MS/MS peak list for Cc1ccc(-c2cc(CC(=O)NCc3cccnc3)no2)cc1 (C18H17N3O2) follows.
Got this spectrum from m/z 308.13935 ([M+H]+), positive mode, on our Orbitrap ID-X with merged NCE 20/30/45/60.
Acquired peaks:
strong (>30%): 92.04932 [C6H6N+] 308.13929 [C18H18N3O2+]
medium (5-30%): 65.03833 109.07591 [C6H9N2+] 117.06977 119.04903 144.08090 [C10H10N+] 291.11329 [C18H15N2O2+]
